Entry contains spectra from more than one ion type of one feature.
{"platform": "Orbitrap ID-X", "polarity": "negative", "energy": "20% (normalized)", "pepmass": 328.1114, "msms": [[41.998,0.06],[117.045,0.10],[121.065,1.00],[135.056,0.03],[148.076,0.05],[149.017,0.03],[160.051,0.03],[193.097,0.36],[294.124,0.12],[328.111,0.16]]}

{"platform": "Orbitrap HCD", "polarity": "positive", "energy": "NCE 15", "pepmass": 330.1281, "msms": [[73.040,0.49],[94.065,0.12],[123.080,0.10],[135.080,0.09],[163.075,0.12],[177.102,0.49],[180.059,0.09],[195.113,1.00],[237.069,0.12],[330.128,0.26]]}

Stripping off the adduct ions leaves 329.1187 from 328.1114 as [M-H]-; 329.1208 from 330.1281 as [M+H]+.
Question: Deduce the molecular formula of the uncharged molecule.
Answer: C17H19N3O2S
Question: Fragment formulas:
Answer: from the [M+H]+ precursor, 237.069 C11H13N2O2S+, 195.113 C10H15N2O2+, 177.102 C10H13N2O+, 94.065 C6H8N+, 73.040 C2H5N2O+
Question: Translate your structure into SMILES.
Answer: Cc1ccc(C)c(OCC(=O)NNC(=S)Nc2ccccc2)c1
